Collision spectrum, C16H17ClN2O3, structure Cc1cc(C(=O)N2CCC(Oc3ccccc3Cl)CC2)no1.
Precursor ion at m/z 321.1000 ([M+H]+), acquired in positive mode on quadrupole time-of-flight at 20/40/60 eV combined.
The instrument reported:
m/z                    relative abundance (%)
82.0661                9
84.0817                10
110.0244               100
110.0608               23
139.0509               54
151.0875               7
193.0981               87
321.1007               15
